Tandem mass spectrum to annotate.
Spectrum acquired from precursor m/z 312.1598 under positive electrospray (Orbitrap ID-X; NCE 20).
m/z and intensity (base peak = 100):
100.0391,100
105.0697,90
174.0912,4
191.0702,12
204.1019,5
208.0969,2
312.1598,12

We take [M+H]+, so the intact neutral weighs 312.1598 - 1.0073 = 311.1525 Da.
Only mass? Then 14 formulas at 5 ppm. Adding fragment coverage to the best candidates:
C19H21NO3 +1.2 ppm, 100%
C16H22FNO4 -2.5 ppm, 100%
C9H19F2N7O3 +2.5 ppm, 58%
C13H22N5O2P +4.5 ppm, 94%
Rather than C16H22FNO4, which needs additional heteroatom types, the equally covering C19H21NO3 is selected (+1.2 ppm, RDBE 10).
Going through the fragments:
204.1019 C12H14NO2+, loss of C7H8O
191.0702 C11H11O3+, loss of C8H11N
174.0912 C11H12NO+, loss of C8H10O2
105.0697 C8H9+, loss of C11H13NO3
100.0391 C4H6NO2+, loss of C15H16O
Structural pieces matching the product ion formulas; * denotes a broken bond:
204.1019 *C(=O)CCC(=O)NC(C)c1ccccc1
191.0702 *C(=O)CCC(=O)Oc1ccc(C)cc1
174.0912 *CCC(=O)NC(C)c1ccccc1
105.0697 *C(C)c1ccccc1
The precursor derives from 4-methylphenyl 4-oxo-4-[(1-phenylethyl)amino]butanoate (C19H21NO3), SMILES c1(OC(=O)CCC(=O)NC(C)c2ccccc2)ccc(C)cc1.
